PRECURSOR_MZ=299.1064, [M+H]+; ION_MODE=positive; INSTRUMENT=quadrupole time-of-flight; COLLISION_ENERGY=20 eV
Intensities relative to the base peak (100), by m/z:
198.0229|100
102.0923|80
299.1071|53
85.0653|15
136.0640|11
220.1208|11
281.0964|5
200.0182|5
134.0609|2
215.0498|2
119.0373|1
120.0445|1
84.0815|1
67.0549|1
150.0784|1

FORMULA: C13H18N2O4S
SMILES: CS(=O)(=O)Nc1ccccc1C(=O)NCC1CCCO1
NAME: 2-methanesulfonamido-N-[(oxolan-2-yl)methyl]benzamide
